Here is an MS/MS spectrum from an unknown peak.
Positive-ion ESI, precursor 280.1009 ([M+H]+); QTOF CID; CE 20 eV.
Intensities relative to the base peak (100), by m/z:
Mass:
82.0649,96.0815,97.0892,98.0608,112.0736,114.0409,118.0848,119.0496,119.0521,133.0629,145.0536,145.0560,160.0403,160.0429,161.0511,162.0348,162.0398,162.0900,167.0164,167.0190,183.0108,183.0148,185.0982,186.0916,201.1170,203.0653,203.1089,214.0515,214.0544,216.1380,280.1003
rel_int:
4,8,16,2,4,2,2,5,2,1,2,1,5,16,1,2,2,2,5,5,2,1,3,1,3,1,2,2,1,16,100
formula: C14H17NO3S
smiles: C#CC(C)(C)N(C)S(=O)(=O)c1ccc2c(c1)CCO2
